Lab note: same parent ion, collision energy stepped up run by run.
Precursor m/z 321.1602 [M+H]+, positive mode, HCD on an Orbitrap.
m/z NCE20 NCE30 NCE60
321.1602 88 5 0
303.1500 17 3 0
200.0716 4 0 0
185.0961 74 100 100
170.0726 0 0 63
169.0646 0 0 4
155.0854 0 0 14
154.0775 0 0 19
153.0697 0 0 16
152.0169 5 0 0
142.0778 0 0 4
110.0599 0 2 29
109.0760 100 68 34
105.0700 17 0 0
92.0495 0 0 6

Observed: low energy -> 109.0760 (C6H9N2+) base peak; high energy -> 185.0961 (C13H13O+) base peak.
Question: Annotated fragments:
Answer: 303.1500 C20H19N2O+, 185.0961 C13H13O+, 170.0726 C12H10O+, 155.0854 C12H11+, 154.0775 C12H10+, 153.0697 C12H9+, 109.0760 C6H9N2+
Question: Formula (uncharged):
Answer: C20H20N2O2
Question: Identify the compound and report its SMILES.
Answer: COc1ccc2cc(C(C)C(=O)NCc3ccccn3)ccc2c1
